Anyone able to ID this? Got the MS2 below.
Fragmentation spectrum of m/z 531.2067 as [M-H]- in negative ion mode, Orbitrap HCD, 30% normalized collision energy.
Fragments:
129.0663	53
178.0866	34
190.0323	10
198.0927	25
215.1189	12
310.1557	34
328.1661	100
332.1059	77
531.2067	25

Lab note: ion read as [M-H]-, so M = 531.2067 + 1.0073 = 532.2140 Da.
209 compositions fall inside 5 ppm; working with C26H33FN4O5S (-3.0 ppm; RDBE 12).
Which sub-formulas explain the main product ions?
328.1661 C18H22N3O3-, loss of C8H10FNO2S
310.1557 C18H20N3O2-, loss of C8H12FNO3S
215.1189 C13H15N2O-, loss of C13H17FN2O4S
190.0323 C10H8NOS-, loss of C16H24FN3O4
178.0866 C10H12NO2-, loss of C16H20FN3O3S
129.0663 C5H9N2O2-, loss of C21H23FN2O3S
Candidate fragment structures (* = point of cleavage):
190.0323 *c1ccc(-c2scnc2C)cc1O
178.0866 *C(=O)C(NC(=O)C1(*)CC1)C(C)(C)C
129.0663 *NC(=O)C1CC(O)CN1*
We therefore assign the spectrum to Cc1ncsc1-c1ccc(CNC(=O)C2CC(O)CN2C(=O)C(NC(=O)C2(F)CC2)C(C)(C)C)c(O)c1, a compound of formula C26H33FN4O5S.
The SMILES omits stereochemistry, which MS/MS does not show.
